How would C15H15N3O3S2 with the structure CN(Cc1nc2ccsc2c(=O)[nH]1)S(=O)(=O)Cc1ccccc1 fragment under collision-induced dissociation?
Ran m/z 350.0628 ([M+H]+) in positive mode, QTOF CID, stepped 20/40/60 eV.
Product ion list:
[91.0546,100] C7H7+
[286.1015,18]
[194.0390,13] C8H8N3OS+
[134.0971,8]
[350.0638,6] C15H16N3O3S2+
[242.0061,6] C8H8N3O2S2+
[165.0124,3] C7H5N2OS+
Ion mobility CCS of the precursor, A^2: 176.2
